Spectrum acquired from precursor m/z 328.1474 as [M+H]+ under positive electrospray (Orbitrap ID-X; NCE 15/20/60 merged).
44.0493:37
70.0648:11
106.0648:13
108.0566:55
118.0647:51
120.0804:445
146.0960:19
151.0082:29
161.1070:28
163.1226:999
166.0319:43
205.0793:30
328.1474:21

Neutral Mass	327.1405
Formula	C18H21N3OS
Fragments	163.1226 C10H15N2+, 120.0804 C8H10N+, 118.0647 C8H8N+
Rdbe	10
Smiles	COc1ccc(NC(=S)N2CCN(c3ccccc3)CC2)cc1
Name	N-(4-methoxyphenyl)-4-phenylpiperazine-1-carbothioamide
